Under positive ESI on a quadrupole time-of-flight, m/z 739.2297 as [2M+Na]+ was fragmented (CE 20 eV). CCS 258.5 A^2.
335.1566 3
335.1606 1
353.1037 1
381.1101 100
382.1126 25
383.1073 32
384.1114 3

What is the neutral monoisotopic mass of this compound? 358.1197
Best-fit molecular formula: C18H19ClN4O2
